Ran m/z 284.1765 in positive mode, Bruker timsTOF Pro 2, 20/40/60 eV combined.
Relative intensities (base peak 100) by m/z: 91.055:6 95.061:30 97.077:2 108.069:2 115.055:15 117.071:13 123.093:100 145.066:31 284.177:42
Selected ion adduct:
[M+H]+
What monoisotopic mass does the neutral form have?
283.1685
Best-matching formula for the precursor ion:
C17H22N3O+
Fragment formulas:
145.066 C10H9O+, 123.093 C7H11N2+, 117.071 C9H9+, 115.055 C9H7+, 95.061 C5H7N2+
Give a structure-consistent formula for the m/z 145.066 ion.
C10H9O+
Seeing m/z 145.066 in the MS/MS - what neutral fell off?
C7H13N3
Notable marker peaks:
91.055 = benzyl/tropylium
Provide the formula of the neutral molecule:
C17H21N3O
Rings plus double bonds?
9
What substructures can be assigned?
amide, benzene ring, imidazole
Proposed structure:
CCn1ccnc1C(C)NC(=O)c1ccc2c(c1)CCC2
